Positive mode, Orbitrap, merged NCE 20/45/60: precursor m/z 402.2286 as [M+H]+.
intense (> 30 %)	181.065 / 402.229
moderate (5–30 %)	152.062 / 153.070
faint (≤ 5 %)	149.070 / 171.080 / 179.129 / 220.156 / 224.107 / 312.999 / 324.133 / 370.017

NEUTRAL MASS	401.2216
FRAGMENTS	181.065 C13H9O+, 153.070 C12H9+, 152.062 C12H8+
FORMULA	C24H27N5O
SMILES	CCNc1cc(C)nc(N2CCN(C(=O)c3ccc(-c4ccccc4)cc3)CC2)n1
